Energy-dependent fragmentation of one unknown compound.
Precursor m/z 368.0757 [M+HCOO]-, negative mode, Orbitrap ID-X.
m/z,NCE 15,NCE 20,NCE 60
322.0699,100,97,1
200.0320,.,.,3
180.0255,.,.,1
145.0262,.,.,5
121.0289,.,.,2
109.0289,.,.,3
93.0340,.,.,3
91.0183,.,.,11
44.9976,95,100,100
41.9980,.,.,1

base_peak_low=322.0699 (C16H11F3NO3-); base_peak_high=44.9976 (CHO2-)
Annotate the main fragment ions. 322.0699 C16H11F3NO3-; 91.0183 C6H3O-; 44.9976 CHO2-. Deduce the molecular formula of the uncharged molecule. C16H12F3NO3. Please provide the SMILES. O=C(NCc1cccc(C(F)(F)F)c1)c1ccc2c(c1)OCO2.
